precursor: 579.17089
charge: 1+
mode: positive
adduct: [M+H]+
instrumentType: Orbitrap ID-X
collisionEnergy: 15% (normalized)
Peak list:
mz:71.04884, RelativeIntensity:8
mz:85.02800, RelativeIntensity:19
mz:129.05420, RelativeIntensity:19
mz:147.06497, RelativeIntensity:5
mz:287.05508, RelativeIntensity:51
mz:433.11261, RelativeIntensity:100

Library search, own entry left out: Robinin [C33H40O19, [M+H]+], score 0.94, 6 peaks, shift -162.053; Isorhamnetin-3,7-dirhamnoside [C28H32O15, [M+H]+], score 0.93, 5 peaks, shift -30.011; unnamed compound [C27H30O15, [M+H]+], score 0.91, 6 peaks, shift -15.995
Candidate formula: C27H30O14
What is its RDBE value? 13
How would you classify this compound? Flavonoids / Flavonoid glycosides
Which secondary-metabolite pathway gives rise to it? Shikimates and Phenylpropanoids; Flavonoids; Flavonols
Elucidated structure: CC1OC(Oc2cc(O)c3c(=O)c(OC4OC(C)C(O)C(O)C4O)c(-c4ccc(O)cc4)oc3c2)C(O)C(O)C1O
What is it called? Kaempferitrin
